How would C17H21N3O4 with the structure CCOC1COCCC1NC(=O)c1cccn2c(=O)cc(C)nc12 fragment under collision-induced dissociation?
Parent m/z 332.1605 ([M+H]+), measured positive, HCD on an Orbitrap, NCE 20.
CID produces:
# S (30-100%)
83.0492; 286.1190; 332.1608
# W (0-5%)
85.0648; 186.0665; 204.0770; 205.0611
